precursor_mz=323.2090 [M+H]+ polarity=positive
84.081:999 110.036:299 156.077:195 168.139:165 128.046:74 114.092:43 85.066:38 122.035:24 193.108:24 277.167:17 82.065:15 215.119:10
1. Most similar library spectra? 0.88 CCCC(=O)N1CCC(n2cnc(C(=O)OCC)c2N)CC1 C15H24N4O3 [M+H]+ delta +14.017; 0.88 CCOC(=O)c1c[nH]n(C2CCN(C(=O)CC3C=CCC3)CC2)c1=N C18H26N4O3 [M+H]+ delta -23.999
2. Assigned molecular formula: C16H26N4O3
3. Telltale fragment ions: 84.081 = tetrahydropyridinium (piperidine type)
4. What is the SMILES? CCCCC(=O)N1CCC(n2[nH]cc(C(=O)OCC)c2=N)CC1
5. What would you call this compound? ethyl 3-imino-2-(1-pentanoylpiperidin-4-yl)-2,3-dihydro-1H-pyrazole-4-carboxylate
6. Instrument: Bruker timsTOF Pro 2
7. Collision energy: 40 eV
8. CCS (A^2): 177.7
